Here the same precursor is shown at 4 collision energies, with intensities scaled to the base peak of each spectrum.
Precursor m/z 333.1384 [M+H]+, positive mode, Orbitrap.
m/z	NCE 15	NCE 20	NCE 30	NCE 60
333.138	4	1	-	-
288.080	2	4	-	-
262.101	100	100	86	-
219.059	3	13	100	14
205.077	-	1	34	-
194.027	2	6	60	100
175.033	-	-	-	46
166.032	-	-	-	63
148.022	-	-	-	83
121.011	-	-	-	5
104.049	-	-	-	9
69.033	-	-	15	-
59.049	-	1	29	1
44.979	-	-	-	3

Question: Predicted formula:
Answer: C16H20N4O2S
Question: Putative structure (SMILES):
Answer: CCNC(=O)N1CCN(C(=O)c2nsc3ccc(C)cc23)CC1
